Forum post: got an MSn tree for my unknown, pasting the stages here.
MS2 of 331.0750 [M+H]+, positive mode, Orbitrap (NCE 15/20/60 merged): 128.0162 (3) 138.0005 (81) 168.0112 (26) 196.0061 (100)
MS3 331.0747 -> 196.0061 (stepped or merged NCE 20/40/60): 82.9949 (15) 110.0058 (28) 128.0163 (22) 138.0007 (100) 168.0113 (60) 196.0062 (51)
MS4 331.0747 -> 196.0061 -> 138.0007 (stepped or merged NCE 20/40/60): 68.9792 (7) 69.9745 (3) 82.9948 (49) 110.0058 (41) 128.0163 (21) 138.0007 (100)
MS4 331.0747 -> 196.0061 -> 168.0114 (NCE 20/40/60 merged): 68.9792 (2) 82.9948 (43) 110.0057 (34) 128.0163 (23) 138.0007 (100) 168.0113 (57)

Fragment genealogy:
C16H15N2O4S+ -(C8H9NO)-> C8H6NO3S+ -(C2H2O2)-> C6H4NOS+
C16H15N2O4S+ -(C8H9NO)-> C8H6NO3S+ -(CO)-> C7H6NO2S+
- Which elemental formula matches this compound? C16H14N2O4S
- Output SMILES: CC(=O)c1ccc(NC(=O)CSc2ncccc2C(=O)O)cc1
